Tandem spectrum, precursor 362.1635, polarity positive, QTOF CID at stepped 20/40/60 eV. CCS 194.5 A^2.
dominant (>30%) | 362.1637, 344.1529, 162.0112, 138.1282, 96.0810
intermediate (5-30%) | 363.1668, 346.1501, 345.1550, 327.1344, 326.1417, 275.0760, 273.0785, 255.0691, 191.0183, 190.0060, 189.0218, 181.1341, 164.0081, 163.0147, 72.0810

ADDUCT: [M+H]+
PRECURSOR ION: C19H25ClN3O2+
FRAGMENTS: 344.1529 C19H23ClN3O+, 162.0112 C9H5ClN+, 96.0810 C6H10N+
FORMULA: C19H24ClN3O2
SMILES: c1(Cl)ccc2ccc(C(=O)NCC3(O)CCN(C(C)C)CC3)nc2c1
